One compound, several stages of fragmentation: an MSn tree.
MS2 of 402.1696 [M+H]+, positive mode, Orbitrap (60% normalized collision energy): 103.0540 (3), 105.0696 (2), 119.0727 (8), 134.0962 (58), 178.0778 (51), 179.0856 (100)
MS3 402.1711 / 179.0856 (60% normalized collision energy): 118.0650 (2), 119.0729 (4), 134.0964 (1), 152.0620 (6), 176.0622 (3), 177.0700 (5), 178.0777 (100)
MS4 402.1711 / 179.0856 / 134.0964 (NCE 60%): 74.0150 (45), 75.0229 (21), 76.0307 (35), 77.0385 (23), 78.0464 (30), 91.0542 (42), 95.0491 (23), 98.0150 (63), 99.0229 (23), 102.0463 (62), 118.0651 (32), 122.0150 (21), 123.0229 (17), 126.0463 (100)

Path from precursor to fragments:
C25H24NO4+, minus C11H13NO4 gives C14H11+
formula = C25H23NO4
class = Organic acids and derivatives > Carboxylic acids and derivatives > Amino acids, peptides, and analogues
smiles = CN(C(=O)OCC1c2ccccc2-c2ccccc21)C(Cc1ccccc1)C(=O)O
